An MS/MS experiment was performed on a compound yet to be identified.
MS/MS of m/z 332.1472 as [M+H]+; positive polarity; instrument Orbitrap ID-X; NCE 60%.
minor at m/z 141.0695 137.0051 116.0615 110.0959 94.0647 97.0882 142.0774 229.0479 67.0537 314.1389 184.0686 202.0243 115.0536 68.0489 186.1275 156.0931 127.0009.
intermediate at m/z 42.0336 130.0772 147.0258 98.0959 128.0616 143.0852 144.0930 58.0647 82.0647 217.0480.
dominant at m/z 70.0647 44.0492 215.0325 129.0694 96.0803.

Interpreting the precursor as [M+H]+ gives M = 332.1472 - 1.0073, i.e. 331.1399 Da.
Taking C19H22FNOS from the 24 candidates at 5 ppm (-2.1 ppm error, RDBE 9).
Annotated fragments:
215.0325 C13H8FS+, loss of C6H15NO
129.0694 C10H9+, loss of C9H14FNOS
96.0803 C6H10N+, loss of C13H13FOS
70.0647 C4H8N+, loss of C15H15FOS
44.0492 C2H6N+, loss of C17H17FOS
These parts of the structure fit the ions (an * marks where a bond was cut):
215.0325 *C(*)c1ccccc1Sc1ccccc1F
96.0803 *C1CCN(C)CC1
The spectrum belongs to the C19H22FNOS compound CN1CCC(C(O)c2ccccc2Sc2ccccc2F)CC1.
